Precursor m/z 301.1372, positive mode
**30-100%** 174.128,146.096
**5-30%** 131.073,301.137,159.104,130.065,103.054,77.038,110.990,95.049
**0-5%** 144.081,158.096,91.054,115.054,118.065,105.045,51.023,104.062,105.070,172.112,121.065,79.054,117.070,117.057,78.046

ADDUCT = [M+H]+
FORMULA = C17H20N2OS
PRECURSOR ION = C17H21N2OS+
DIAGNOSTIC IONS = 91.054 = benzyl/tropylium, 77.038 = phenyl
GROUPS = amide; aniline nitrogen; benzene ring; thiophene
SMILES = CN1CCCc2cc(CCNC(=O)c3cccs3)ccc21
INSTRUMENT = Orbitrap ID-X, MSn scans merged into one pseudo-MS2
COLLISION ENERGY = merged NCE 20/30/40/60
